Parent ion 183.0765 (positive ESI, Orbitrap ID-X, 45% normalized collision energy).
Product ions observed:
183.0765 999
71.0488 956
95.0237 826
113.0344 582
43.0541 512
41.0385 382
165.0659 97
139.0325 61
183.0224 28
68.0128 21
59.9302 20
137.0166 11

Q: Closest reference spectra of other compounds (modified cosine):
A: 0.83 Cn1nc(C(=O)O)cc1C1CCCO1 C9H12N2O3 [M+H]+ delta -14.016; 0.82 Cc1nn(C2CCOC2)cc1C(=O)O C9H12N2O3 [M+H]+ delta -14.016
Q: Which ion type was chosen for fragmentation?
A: [M+H]+
Q: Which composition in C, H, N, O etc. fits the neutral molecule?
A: C8H10N2O3
Q: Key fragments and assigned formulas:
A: 165.0659 C8H9N2O2+; 113.0344 C4H5N2O2+; 95.0237 C4H3N2O+; 71.0488 C4H7O+; 43.0541 C3H7+; 41.0385 C3H5+
Q: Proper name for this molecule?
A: 1-(Oxolan-3-yl)-1H-imidazole-4-carboxylic acid
Q: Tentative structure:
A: O=C(O)c1cn(C2CCOC2)cn1
